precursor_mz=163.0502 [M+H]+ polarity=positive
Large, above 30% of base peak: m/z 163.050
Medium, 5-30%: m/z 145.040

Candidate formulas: C8H6N2O2 (0.0 ppm). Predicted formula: C8H6N2O2. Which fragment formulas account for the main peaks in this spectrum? 145.040 C8H5N2O+. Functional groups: carboxylic acid; benzene ring; imidazole. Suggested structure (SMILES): O=C(O)c1cccc2[nH]cnc12. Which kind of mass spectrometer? Orbitrap ID-X. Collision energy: 20% (normalized).
